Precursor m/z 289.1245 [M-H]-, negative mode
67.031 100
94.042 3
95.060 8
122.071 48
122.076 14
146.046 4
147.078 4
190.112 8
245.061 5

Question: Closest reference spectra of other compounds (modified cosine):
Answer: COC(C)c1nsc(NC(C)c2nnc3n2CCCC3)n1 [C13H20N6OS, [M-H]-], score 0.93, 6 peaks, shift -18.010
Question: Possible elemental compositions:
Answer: C13H18N6S (+1.4 ppm), C14H20F2O4 (-4.1 ppm), C9H18N6O5 (-7.2 ppm); 26 CHNOPSFCl formulas within 10 ppm
Question: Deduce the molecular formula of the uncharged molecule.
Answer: C13H18N6S
Question: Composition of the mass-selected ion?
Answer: C13H17N6S-
Question: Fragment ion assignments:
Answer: 245.061 C10H9N6S-; 147.078 C8H9N3-; 122.071 C6H8N3-
Question: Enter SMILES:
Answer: CC(Nc1nc(C2CC2)ns1)c1nnc2n1CCCC2
Question: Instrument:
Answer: Bruker timsTOF Pro 2
Question: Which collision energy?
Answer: 60 eV
Question: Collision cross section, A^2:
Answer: 172.1
